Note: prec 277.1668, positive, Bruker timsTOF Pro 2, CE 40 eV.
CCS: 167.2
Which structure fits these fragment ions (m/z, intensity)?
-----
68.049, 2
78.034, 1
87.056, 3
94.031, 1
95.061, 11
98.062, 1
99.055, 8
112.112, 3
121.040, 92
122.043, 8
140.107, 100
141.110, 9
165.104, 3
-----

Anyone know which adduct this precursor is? [M+H]+. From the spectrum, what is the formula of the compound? C14H20N4O2. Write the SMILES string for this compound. O=C(NCCN1CCCCCC1=O)Nc1cccnc1.
